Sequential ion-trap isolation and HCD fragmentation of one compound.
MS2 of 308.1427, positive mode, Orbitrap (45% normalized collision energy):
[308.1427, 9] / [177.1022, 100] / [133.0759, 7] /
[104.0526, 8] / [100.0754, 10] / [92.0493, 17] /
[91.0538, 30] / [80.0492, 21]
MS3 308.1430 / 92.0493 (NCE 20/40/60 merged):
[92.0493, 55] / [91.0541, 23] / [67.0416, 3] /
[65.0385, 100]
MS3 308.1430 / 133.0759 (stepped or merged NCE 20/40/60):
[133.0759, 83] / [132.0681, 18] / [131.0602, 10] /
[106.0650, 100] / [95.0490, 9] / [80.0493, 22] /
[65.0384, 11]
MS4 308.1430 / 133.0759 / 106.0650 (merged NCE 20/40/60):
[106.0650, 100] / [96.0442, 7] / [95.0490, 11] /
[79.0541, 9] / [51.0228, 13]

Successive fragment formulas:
C15H22N3O2S+, minus C9H16N2O2S gives C6H6N+
C15H22N3O2S+, minus C7H13NO2S gives C8H9N2+, minus CHN gives C7H8N+
Question: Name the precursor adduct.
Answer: [M+H]+
Question: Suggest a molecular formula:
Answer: C15H21N3O2S
Question: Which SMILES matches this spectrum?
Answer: C(c1ccncc1)N1CCOC(C(=O)N2CCSCC2)C1
